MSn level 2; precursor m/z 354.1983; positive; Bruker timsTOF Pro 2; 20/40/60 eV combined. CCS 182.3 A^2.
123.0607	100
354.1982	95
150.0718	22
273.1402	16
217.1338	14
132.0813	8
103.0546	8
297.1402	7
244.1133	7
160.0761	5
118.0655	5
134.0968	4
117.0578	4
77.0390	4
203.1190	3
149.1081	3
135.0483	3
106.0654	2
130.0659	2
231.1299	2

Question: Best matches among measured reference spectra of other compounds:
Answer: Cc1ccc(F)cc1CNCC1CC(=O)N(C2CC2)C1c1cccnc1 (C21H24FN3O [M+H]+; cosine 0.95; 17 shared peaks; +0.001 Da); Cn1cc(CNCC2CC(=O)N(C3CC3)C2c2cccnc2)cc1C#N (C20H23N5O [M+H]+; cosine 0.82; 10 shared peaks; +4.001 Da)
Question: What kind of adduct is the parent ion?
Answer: [M+H]+
Question: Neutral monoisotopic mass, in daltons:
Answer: 353.1903
Question: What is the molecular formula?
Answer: C21H24FN3O
Question: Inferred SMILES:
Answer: C1CC1N1C(=O)CC(CNCc2ccc(F)cc2C)C1c1cccnc1
